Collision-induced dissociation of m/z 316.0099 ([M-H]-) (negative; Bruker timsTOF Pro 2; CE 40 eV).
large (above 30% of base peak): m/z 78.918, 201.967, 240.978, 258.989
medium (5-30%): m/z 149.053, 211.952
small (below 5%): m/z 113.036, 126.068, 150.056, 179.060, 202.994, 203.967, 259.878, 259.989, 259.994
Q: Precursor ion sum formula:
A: C11H12BrFN3O2-
Q: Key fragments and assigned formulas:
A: 258.989 C9H9BrFN2O-; 240.978 C9H7BrFN2-; 201.967 C7H6BrFN-
Q: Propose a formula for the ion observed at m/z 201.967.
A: C7H6BrFN-
Q: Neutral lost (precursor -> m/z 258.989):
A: C2H3NO
Q: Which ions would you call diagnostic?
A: 78.918 = bromide
Q: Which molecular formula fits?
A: C11H13BrFN3O2
Q: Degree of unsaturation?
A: 6
Q: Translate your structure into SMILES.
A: CNC(=O)NCC(=O)Nc1cc(Br)c(F)cc1C
